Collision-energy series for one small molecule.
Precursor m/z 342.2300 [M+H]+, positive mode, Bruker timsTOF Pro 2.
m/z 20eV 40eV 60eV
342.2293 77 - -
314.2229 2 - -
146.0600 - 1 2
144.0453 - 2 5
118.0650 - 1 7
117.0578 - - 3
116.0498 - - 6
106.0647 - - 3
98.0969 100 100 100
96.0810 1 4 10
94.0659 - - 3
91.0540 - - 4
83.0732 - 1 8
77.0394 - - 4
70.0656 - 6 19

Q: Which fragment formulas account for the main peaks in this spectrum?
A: 98.0969 C6H12N+; 70.0656 C4H8N+
Q: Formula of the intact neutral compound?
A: C19H27N5O
Q: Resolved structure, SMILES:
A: N1(C)CCC(N(CC(C)C)C(=O)c2cn(-c3ccccc3)nn2)CC1
